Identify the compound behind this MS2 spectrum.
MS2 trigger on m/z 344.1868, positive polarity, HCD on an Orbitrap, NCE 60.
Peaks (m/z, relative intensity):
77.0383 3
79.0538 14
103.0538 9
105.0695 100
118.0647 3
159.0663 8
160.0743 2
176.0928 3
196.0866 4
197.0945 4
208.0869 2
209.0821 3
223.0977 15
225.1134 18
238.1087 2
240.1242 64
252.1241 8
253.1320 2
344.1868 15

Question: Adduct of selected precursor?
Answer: [M+H]+
Question: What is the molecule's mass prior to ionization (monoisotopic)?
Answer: 343.1797
Question: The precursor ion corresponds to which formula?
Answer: C21H22N5+
Question: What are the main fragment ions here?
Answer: 252.1241 C14H14N5+, 240.1242 C13H14N5+, 225.1134 C13H13N4+, 223.0977 C13H11N4+, 159.0663 C8H7N4+, 105.0695 C8H9+, 103.0538 C8H7+, 79.0538 C6H7+
Question: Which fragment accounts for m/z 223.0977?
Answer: C13H11N4+
Question: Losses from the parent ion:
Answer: C7H8 (toluene) to 252.1241
Question: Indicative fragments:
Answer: 77.0383 = phenyl
Question: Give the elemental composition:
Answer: C21H21N5
Question: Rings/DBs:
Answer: 14
Question: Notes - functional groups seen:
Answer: aniline nitrogen, benzene ring, pyrazole
Question: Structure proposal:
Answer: Cc1nnc(NCCc2ccccc2)c2nn(-c3ccccc3)c(C)c12
